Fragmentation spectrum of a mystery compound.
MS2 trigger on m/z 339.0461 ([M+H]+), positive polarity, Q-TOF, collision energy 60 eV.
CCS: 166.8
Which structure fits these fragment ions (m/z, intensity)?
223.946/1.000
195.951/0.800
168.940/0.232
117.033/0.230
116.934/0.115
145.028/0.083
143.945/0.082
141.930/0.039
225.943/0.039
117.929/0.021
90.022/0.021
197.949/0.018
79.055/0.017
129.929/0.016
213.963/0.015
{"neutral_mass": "338.0378", "precursor_ion": "C13H16BrN4O2+", "fragments": "223.946 C7H3BrN3O+; 195.951 C6H3BrN3+", "formula": "C13H15BrN4O2", "rdbe": "8", "groups": "amide; pyrazole; pyrimidine; aryl bromide", "smiles": "CC1(C)OCCC1NC(=O)c1cnn2cc(Br)cnc12"}
